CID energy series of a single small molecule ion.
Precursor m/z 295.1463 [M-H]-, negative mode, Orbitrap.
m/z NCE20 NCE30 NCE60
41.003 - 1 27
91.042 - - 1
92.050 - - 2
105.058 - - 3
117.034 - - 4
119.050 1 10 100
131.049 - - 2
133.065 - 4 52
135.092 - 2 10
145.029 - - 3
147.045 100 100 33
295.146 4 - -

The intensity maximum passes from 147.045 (C9H7O2-) at low energy to 119.050 (C8H7O-) at high energy.
Formula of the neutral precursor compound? C18H20N2O2
Structural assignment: CNCc1cccc(NC(=O)C2COc3ccccc3C2)c1
